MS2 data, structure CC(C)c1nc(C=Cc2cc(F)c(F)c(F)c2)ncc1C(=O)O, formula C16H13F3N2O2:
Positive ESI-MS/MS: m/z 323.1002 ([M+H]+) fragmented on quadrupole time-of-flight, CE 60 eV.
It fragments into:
large, >30%: 80.050, 81.057, 94.065. medium, 5-30%: 67.054, 77.039, 157.026, 184.037, 263.079.
